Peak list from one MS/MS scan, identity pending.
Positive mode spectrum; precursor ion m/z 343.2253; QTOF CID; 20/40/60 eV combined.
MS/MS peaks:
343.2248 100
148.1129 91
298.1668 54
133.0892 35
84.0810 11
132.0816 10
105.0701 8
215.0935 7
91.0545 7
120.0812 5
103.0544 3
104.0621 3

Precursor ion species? [M+H]+. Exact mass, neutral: 342.2168. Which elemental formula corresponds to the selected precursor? C18H27N6O+. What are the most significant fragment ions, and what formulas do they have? 298.1668 C16H20N5O+; 148.1129 C10H14N+; 133.0892 C9H11N+; 132.0816 C9H10N+; 84.0810 C5H10N+. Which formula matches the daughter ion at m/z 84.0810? C5H10N+. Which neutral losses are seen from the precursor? C2H7N (dimethylamine or ethylamine) to 298.1668. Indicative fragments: 91.0545 = benzyl/tropylium; 84.0810 = tetrahydropyridinium (piperidine type). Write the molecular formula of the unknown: C18H26N6O. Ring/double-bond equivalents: 9. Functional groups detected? amide; secondary amine; tertiary amine; benzene ring; piperidine. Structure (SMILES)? CN(C)CC(NC(=O)c1cn(C2CCNCC2)nn1)c1ccccc1.
